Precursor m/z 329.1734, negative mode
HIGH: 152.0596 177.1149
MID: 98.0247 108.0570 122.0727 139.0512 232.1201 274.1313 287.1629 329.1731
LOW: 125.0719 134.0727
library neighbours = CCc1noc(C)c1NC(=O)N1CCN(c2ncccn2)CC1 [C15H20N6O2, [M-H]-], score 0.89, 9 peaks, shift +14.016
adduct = [M-H]-
formula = C16H22N6O2
groups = urea, piperazine, pyrimidine
smiles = CCc1noc(C)c1NC(=O)N1CCN(c2ccnc(C)n2)CC1
instrument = Bruker timsTOF Pro 2
collision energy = 20 eV
ccs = 187.0
